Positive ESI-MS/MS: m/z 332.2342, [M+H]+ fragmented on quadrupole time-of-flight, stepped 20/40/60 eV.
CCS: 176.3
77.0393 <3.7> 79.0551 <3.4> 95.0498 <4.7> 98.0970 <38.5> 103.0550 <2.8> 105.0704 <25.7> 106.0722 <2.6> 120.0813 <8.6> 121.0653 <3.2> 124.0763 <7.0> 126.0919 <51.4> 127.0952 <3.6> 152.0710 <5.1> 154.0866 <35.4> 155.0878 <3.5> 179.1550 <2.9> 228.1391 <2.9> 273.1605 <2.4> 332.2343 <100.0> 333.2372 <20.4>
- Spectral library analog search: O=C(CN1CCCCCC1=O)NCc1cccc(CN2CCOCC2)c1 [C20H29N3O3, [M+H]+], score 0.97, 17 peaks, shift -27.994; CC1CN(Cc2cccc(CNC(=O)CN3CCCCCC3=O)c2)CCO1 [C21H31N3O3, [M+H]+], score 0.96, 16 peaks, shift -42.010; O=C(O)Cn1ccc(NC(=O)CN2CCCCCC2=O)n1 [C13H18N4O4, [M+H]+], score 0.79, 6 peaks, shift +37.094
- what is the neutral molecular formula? C19H29N3O2
- Can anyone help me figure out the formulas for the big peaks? 154.0866 C8H12NO2+, 152.0710 C8H10NO2+, 126.0919 C7H12NO+, 124.0763 C7H10NO+, 120.0813 C8H10N+, 105.0704 C8H9+, 98.0970 C6H12N+, 95.0498 C6H7O+
- What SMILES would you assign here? CCN(C)Cc1cccc(CNC(=O)CN2CCCCCC2=O)c1
